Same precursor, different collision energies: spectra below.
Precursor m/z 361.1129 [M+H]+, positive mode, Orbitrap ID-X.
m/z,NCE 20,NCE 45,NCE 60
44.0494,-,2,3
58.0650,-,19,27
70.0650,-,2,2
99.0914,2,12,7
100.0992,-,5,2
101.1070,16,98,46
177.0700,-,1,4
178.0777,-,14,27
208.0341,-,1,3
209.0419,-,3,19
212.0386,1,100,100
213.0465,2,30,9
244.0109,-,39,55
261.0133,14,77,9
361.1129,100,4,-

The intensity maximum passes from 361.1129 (C19H22ClN2OS+) at low energy to 212.0386 (C14H9Cl+) at high energy.
- Peak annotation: 261.0133 C14H10ClOS+; 244.0109 C14H9ClS+; 213.0465 C14H10Cl+; 212.0386 C14H9Cl+; 209.0419 C14H9S+; 178.0777 C14H10+; 101.1070 C5H13N2+; 99.0914 C5H11N2+
- Best-fit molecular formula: C19H21ClN2OS
- Identify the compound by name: 1-(8-chloro-5-oxido-10,11-dihydrodibenzo[b,f]thiepin-10-yl)-4-methylpiperazine
- Give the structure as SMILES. CN1CCN(C2Cc3ccccc3[S+]([O-])c3ccc(Cl)cc32)CC1
